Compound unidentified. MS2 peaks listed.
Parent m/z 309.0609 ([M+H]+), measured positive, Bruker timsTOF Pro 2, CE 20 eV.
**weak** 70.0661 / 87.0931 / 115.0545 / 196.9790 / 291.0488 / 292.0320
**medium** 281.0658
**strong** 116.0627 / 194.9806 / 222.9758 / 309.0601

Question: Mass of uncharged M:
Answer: 308.0524
Question: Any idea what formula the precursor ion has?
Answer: C14H18BrN2O+
Question: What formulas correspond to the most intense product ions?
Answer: 281.0658 C13H18BrN2+, 222.9758 C10H8BrO+, 194.9806 C9H8Br+, 116.0627 C9H8+
Question: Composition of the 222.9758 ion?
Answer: C10H8BrO+
Question: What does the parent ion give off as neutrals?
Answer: CO (carbon monoxide) to 281.0658
Question: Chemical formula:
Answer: C14H17BrN2O
Question: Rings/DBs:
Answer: 7
Question: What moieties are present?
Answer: amide; primary amine; benzene ring; pyrrolidine; aryl bromide
Question: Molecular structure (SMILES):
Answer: NC1CCN(C(=O)C2(c3ccc(Br)cc3)CC2)C1
Question: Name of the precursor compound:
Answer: (3R)-1-[1-(4-bromophenyl)cyclopropanecarbonyl]pyrrolidin-3-amine
